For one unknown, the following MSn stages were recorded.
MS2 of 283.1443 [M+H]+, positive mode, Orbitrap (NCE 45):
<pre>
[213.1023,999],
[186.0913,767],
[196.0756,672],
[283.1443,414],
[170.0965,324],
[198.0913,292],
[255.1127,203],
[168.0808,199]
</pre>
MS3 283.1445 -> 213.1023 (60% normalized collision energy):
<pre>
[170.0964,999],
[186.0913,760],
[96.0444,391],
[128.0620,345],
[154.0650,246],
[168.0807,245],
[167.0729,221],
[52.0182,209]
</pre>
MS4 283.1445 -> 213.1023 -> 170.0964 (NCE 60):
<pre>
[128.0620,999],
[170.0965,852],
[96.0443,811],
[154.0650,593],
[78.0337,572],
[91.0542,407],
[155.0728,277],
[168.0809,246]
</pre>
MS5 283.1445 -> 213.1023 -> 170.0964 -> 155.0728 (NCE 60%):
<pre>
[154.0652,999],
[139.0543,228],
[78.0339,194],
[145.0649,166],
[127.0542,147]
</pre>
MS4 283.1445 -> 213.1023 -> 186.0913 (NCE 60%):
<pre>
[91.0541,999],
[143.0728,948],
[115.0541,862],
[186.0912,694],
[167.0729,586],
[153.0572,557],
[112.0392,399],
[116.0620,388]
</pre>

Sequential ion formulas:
C17H19N2O2+ -(C4H6O)-> C13H13N2O+ -(CHNO)-> C12H12N+ -(CH3)-> C11H9N+
C17H19N2O2+ -(C4H6O)-> C13H13N2O+ -(CHN)-> C12H12NO+
FORMULA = C17H18N2O2
SMILES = Cc1cccc(-c2cncc(C(=O)NC3CCOC3)c2)c1
